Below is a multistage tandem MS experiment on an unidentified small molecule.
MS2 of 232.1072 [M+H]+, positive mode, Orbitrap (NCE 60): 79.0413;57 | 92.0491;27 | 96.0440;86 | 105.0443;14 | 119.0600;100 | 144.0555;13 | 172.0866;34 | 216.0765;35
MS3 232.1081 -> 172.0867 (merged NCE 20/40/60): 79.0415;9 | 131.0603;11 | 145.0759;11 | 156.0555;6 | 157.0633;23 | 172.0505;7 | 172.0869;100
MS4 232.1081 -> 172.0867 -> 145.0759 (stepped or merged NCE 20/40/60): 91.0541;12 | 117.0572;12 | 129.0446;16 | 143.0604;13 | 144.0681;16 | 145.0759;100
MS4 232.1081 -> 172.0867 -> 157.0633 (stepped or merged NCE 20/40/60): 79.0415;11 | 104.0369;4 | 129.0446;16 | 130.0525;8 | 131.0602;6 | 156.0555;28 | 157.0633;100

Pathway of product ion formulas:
C12H14N3O2+ -(C2H4O2)-> C10H10N3+ -(CHN)-> C9H9N2+
C12H14N3O2+ -(C2H4O2)-> C10H10N3+ -(CH3)-> C9H7N3+
{"formula": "C12H13N3O2", "smiles": "CC(C)c1cc(C(=O)O)nn1-c1ccncc1"}
